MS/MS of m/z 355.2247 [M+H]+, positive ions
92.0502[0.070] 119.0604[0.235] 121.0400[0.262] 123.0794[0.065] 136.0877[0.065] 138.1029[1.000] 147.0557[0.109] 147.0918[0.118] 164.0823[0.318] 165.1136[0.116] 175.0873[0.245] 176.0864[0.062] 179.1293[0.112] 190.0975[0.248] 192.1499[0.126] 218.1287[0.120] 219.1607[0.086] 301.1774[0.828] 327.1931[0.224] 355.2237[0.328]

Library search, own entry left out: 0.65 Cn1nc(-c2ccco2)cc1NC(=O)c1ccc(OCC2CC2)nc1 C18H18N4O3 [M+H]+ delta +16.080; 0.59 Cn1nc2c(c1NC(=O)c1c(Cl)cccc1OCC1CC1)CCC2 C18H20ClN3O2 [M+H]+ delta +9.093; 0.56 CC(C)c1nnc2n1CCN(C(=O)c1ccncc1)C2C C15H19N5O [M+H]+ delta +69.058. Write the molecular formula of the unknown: C19H26N6O. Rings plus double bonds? 10. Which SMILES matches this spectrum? CC(C)c1nnc2n1CCN(C(=O)c1ccnc(NC3CCC3)c1)C2C. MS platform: Bruker timsTOF Pro 2. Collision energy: 40 eV. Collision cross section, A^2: 197.0.
